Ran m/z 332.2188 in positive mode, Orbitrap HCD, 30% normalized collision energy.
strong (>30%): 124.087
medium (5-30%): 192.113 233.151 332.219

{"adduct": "[M+H]+", "formula": "C16H25N7O", "fragments": "192.113 C10H14N3O+; 124.087 C6H10N3+", "groups": "secondary amine", "smiles": "CCn1nc(C)c(CNCC2CCC(c3nc(C4CC4)n[nH]3)O2)n1"}
